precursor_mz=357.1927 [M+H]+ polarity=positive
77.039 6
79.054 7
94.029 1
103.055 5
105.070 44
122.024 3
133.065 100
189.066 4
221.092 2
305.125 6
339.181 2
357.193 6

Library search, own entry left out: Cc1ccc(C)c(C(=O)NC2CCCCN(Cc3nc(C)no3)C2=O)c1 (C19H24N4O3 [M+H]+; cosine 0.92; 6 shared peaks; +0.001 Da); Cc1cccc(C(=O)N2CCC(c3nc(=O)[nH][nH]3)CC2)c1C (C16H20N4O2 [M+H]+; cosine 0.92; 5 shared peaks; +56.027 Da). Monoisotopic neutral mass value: 356.1848. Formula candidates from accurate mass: C12H24N10OS (-0.3 ppm), C10H26FN8O3P (+1.3 ppm), C19H24N4O3 (+1.6 ppm), C13H25N8O2P (+4.5 ppm); 52 CHNOPSFCl formulas within 10 ppm. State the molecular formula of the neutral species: C19H24N4O3. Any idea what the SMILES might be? N1(Cc2nc(C)no2)CCCCC(NC(=O)c2cccc(C)c2C)C1=O. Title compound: 2,3-dimethyl-N-{1-[(3-methyl-1,2,4-oxadiazol-5-yl)methyl]-2-oxoazepan-3-yl}benzamide. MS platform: Bruker timsTOF Pro 2. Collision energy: 20/40/60 eV combined. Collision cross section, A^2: 185.2.
